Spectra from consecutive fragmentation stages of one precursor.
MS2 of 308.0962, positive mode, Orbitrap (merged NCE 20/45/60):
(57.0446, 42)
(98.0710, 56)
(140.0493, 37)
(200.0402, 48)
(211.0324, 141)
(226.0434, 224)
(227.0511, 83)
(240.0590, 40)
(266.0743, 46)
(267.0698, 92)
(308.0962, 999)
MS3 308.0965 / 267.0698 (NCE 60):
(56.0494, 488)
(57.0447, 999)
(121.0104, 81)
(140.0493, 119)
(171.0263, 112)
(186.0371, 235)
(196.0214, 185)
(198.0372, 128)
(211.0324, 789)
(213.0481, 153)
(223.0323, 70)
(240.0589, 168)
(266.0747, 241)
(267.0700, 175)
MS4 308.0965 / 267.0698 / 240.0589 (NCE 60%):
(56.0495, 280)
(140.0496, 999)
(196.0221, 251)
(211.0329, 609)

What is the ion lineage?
C16H14N5S+, minus C2H3N gives C14H11N4S+, minus CHN gives C13H10N3S+
Precursor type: [M+H]+. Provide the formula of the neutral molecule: C16H13N5S. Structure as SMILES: Cc1cc(N)n(-c2ncnc3scc(-c4ccccc4)c23)n1.
